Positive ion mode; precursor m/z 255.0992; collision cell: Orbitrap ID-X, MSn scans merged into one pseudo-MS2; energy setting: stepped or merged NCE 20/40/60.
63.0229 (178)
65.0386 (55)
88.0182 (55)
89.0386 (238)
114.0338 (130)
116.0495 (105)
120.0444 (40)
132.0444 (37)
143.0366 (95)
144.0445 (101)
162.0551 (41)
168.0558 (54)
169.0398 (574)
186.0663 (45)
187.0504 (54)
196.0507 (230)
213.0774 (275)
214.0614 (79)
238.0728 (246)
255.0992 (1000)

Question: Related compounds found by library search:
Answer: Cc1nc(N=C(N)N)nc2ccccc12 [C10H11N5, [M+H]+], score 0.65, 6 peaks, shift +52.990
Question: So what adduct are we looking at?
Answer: [M+H]+
Question: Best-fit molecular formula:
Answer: C12H10N6O
Question: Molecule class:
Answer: Organoheterocyclic compounds / Pteridines and derivatives
Question: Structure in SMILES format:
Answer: Nc1nc(N)c2nc(-c3cccc(O)c3)cnc2n1
